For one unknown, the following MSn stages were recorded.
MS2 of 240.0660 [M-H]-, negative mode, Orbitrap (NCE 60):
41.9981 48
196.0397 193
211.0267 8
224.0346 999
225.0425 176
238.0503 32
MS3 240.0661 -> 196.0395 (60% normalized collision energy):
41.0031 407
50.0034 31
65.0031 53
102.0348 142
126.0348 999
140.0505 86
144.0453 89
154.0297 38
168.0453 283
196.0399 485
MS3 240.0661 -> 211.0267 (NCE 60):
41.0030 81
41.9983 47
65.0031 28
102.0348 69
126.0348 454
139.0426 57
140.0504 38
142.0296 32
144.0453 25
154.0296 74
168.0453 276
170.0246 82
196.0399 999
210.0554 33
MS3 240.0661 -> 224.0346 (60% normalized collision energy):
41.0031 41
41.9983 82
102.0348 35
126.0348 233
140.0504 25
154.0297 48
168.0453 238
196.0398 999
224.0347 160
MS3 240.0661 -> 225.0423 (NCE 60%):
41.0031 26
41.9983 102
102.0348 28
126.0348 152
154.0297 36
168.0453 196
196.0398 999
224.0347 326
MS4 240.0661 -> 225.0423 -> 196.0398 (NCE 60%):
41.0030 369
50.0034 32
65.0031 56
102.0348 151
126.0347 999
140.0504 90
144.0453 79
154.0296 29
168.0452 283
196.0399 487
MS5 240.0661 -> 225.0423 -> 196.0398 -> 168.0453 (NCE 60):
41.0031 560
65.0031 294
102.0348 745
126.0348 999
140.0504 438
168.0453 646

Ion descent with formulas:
C14H10NO3- -(C2H4O)-> C12H6NO2-
C14H10NO3- -(C2H5)-> C12H5NO3-
C14H10NO3- -(CH4)-> C13H6NO3-
C14H10NO3- -(CH3)-> C13H7NO3- -(CHO)-> C12H6NO2- -(CO)-> C11H6NO-
{"formula": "C14H11NO3", "smiles": "CC1(C)C(=O)NC2=C1C(=O)C(=O)c1ccccc12"}
